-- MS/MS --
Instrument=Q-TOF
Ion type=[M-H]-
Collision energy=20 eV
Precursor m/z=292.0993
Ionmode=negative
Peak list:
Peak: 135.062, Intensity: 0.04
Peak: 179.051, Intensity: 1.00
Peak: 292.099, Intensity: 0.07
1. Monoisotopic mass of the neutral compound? 293.1063
2. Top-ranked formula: C15H16FNO4
3. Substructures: carboxylic acid; amide; benzene ring; morpholine; aryl fluoride
4. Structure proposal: O=C(O)C1COCCN1C(=O)C1CC1c1ccc(F)cc1
